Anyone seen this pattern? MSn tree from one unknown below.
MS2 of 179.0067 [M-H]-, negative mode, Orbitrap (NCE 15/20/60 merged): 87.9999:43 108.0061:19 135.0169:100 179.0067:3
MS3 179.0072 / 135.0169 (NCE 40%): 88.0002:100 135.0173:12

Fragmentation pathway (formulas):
C5H2F3N2O2-, minus CO2 gives C4H2F3N2-
Question: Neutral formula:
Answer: C5H3F3N2O2
Question: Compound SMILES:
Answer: O=C(O)c1[nH]ncc1C(F)(F)F
